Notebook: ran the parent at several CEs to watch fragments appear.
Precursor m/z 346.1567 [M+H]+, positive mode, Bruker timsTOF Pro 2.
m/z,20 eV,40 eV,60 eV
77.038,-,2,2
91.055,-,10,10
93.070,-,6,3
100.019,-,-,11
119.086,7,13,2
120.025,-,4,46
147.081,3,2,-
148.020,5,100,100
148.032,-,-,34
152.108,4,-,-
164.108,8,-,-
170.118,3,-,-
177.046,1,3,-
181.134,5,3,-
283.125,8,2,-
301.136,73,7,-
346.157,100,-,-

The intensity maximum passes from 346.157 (C18H21FN3O3+) at low energy to 148.020 (C8H3FNO+) at high energy.
What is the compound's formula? C18H20FN3O3
Suggested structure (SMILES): N#Cc1cc(C(=O)N2CCC(C3CCC(C(N)=O)O3)CC2)ccc1F
